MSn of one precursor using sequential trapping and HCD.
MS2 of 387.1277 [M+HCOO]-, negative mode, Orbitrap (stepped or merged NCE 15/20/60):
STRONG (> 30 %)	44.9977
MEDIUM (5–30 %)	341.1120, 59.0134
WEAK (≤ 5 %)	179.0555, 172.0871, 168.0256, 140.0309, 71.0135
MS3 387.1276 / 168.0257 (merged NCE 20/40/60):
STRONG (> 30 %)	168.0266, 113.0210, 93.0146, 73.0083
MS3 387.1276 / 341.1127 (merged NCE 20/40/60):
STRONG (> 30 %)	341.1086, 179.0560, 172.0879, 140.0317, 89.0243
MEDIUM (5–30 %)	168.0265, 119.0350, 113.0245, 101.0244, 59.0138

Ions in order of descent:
C19H17F2N4O3-, minus H2N2O gives C19H15F2N2O2-
Elemental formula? C18H16F2N4O
Tentative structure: Cc1cc(NC(=O)NCc2ccc(F)c(F)c2)nn1-c1ccccc1
